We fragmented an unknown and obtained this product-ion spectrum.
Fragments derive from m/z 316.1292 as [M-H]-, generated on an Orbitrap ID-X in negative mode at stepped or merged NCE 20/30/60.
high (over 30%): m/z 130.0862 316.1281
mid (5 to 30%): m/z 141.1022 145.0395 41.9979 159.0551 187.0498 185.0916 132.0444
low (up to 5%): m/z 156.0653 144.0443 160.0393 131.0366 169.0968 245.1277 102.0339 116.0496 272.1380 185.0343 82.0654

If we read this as [M-H]-, the neutral should be 316.1292 + 1.0073 = 317.1365 Da.
Filtering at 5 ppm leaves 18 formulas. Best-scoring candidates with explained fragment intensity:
C10H20N7O3P -0.2 ppm, 92%
C9H16FN9O3 +1.5 ppm, 98%
C16H19N3O4 -3.4 ppm, 100%
C14H18F3N3O2 +4.3 ppm, 88%
C8H21ClFN7O3 -4.3 ppm, 75%
The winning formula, C16H19N3O4, shows a -3.4 ppm deviation and RDBE 9.
Annotated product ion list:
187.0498 C10H7N2O2-, loss of C6H11NO2
159.0551 C9H7N2O-, loss of C7H11NO3
156.0653 C7H10NO3-, loss of C9H8N2O
145.0395 C8H5N2O-, loss of C8H13NO3
144.0443 C9H6NO-, loss of C7H12N2O3
130.0862 C6H12NO2-, loss of C10H6N2O2
41.9979 CNO-, loss of C15H18N2O3; cyanate
Rough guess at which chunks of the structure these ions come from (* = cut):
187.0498 *C(=O)Cn1ncc2ccccc2c1=O
159.0551 *Cn1ncc2ccccc2c1=O
156.0653 *C(=O)NC(CC(C)C)C(=O)O
145.0395 *n1ncc2ccccc2c1=O
Result: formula C16H19N3O4, SMILES C(C(=O)NC(CC(C)C)C(=O)O)n1ncc2ccccc2c1=O
